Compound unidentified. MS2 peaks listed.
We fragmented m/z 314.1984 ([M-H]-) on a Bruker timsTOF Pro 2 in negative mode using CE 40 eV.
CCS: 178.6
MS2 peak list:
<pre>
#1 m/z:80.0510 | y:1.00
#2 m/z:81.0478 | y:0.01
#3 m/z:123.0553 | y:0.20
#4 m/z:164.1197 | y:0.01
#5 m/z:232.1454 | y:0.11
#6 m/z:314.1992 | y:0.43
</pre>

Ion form [M-H]-; neutral M computed as 314.1984 + 1.0073 = 315.2057.
Candidates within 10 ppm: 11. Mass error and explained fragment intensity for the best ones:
C17H25N5O -0.7 ppm, 99%
C16H29NO5 +3.5 ppm, 91%
C14H26FN5O2 -4.4 ppm, 92%
C15H30N3O2P -6.0 ppm, 92%
C16H30ClN3O -6.5 ppm, 91%
Record: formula C17H25N5O; mass accuracy -0.7 ppm; RDBE 8; chosen by fragment support.
Reading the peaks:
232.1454 C13H18N3O-, loss of C4H6N2
123.0553 C6H7N2O-, loss of C11H17N3
80.0510 C5H6N-, loss of C12H18N4O
Suggested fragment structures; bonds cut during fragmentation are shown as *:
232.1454 *C1C(CNC(=O)c2[nH]ccc2C)CCCN1C
123.0553 *NC(=O)c1[nH]ccc1C
80.0510 *c1[nH]ccc1C
Pretty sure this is Cc1cc[nH]c1C(=O)NCC1CCCN(C)C1c1ccnn1C - formula checks out as C17H25N5O.
